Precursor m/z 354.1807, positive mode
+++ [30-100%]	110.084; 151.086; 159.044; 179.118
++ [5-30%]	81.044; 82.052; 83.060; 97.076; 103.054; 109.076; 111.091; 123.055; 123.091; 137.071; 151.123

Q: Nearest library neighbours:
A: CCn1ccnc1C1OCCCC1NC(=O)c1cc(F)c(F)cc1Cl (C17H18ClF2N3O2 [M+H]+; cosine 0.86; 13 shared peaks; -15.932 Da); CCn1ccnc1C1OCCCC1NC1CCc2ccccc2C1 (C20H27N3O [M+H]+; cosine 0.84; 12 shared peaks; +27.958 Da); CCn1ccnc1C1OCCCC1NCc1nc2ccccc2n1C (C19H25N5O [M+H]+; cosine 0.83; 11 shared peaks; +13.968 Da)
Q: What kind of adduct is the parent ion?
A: [M+H]+
Q: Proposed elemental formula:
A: C20H23N3O3
Q: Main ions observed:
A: 179.118 C10H15N2O+; 159.044 C10H7O2+; 110.084 C6H10N2+
Q: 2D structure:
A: CCn1ccnc1C1OCCCC1NC(=O)c1oc2ccccc2c1C
Q: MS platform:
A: Orbitrap ID-X
Q: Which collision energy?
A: 60% (normalized)
